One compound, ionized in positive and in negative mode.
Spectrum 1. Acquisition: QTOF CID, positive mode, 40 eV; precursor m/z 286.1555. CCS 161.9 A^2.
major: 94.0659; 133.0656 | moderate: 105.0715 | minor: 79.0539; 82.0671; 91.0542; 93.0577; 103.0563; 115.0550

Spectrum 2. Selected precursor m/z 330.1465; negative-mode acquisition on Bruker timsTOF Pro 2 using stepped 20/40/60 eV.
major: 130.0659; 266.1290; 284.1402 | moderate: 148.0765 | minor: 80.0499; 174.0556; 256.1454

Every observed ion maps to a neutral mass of 285.1482 from 286.1555 as [M+H]+; 285.1483 from 330.1465 as [M+HCOO]-.
FORMULA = C16H19N3O2
FRAGMENTS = from the [M+HCOO]- precursor, 284.1402 C16H18N3O2-; 266.1290 C16H16N3O-; 256.1454 C15H18N3O-; 148.0765 C9H10NO-; 130.0659 C9H8N-
SMILES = Cn1cccc1CNC(=O)NC1c2ccccc2CC1O
